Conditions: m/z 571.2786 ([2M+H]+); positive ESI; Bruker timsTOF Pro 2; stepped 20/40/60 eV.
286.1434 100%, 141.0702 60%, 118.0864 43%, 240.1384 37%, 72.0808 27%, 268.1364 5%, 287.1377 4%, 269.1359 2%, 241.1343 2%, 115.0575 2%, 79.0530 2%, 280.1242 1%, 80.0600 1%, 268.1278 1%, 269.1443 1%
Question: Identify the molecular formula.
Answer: C17H19NO3
Question: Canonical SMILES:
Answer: CC(C)C(NC(=O)Cc1cccc2ccccc12)C(=O)O
Question: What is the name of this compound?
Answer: (2S)-3-methyl-2-[2-(naphthalen-1-yl)acetamido]butanoic acid
